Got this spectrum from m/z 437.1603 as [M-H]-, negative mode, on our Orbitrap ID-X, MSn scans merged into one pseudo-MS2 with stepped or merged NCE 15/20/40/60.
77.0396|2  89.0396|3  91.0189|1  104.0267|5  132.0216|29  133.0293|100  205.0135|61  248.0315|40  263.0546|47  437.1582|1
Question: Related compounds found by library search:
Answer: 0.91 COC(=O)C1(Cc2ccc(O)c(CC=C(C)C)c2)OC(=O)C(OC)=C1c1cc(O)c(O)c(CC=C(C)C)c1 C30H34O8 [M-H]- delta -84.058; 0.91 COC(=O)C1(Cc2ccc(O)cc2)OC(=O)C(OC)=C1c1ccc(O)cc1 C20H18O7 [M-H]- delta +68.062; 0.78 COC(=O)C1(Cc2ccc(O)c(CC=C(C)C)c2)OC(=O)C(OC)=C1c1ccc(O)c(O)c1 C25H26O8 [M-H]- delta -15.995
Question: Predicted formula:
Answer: C25H26O7
Question: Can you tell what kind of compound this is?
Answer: Fatty acid esters
Question: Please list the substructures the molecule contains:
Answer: ester; lactone; phenol; methoxy; benzene ring; prenyl
Question: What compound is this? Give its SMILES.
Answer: COC(=O)C1(Cc2ccc(O)c(CC=C(C)C)c2)OC(=O)C(OC)=C1c1ccc(O)cc1
Question: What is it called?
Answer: 2-O-methylbutyrolactone I
Question: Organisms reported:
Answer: Aspergillus flavipes
